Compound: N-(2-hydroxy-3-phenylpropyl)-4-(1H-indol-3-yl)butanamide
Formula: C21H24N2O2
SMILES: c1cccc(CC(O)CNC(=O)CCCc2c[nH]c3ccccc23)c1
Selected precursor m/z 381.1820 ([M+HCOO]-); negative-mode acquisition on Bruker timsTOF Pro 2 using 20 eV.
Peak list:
243.1144 <37.4>
244.1233 <2.1>
317.1643 <6.5>
335.1774 <100.0>
336.1751 <5.2>
